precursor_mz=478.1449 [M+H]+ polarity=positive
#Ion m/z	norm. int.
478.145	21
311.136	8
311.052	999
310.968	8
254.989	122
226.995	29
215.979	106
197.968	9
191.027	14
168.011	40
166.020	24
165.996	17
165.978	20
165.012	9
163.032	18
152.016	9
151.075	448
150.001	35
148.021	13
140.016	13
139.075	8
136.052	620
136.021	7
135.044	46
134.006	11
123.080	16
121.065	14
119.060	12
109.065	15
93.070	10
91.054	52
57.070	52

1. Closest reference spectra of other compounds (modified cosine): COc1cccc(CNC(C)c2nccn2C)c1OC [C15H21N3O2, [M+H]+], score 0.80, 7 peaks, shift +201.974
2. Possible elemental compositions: C22H22ClF2N5O3 (-0.6 ppm), C24H24N5O2PS (-2.5 ppm), C20H26F2NO8P (+2.5 ppm), C22H27N3O5S2 (-3.3 ppm), C17H30F2NO8PS (-4.5 ppm); 164 CHNOPSFCl formulas within 5 ppm
3. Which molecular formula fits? C22H27N3O5S2
4. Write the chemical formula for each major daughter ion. 311.052 C13H15N2O3S2+; 151.075 C9H11O2+; 136.052 C8H8O2+
5. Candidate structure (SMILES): CCCCN1C(SCC(=O)NCc2cccc(OC)c2OC)=NS(=O)(=O)c2ccccc21
6. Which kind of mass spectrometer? Orbitrap ID-X
7. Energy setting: stepped or merged NCE 15/20/60
